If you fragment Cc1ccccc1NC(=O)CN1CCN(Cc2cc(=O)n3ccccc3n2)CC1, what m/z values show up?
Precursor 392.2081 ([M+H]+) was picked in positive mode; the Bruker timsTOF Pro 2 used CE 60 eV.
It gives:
|m/z|Abundance|
|:---|:---|
|78.0340|12|
|83.0604|17|
|97.0762|32|
|98.0841|66|
|105.0451|18|
|111.0921|10|
|120.0809|12|
|131.0609|100|
|133.0765|9|
|135.0917|18|
|145.0767|10|
|155.0609|8|
|158.0713|9|
|159.0556|86|
|163.0861|8|
|172.0872|10|
|214.0981|9|
CCS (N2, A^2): 199.7
